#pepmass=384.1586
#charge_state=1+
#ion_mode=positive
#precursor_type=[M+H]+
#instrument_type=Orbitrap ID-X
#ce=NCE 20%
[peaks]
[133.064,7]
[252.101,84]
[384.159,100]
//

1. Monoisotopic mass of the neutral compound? 383.1513
2. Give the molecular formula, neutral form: C20H22ClN5O
3. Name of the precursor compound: 1-(4-{6-CHLORO-[1,2,4]TRIAZOLO[4,3-A]PYRIDIN-3-YL}-1,4-DIAZEPAN-1-YL)-3-PHENYLPROPAN-1-ONE
4. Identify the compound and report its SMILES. O=C(CCc1ccccc1)N1CCCN(c2nnc3ccc(Cl)cn23)CC1
